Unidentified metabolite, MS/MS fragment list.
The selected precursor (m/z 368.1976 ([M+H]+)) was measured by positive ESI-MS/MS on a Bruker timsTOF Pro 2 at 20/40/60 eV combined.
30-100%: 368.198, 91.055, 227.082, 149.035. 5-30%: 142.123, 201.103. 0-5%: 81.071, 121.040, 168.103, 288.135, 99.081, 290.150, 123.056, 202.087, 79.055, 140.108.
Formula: C21H25N3O3
Name: N-[2-(benzyloxy)pyridin-4-yl]-6-oxa-9-azaspiro[4.5]decane-9-carboxamide
Smiles: O=C(Nc1ccnc(OCc2ccccc2)c1)N1CCOC2(CCCC2)C1
